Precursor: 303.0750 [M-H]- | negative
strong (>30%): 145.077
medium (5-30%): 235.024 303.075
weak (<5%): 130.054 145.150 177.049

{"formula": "C14H16N4S2", "smiles": "CCc1ccc(Nc2nnc(SCCCC#N)s2)cc1", "name": "4-({5-[(4-ethylphenyl)amino]-1,3,4-thiadiazol-2-yl}sulfanyl)butanenitrile", "instrument": "Bruker timsTOF Pro 2", "collision_energy": "20 eV", "ccs": "178.0"}
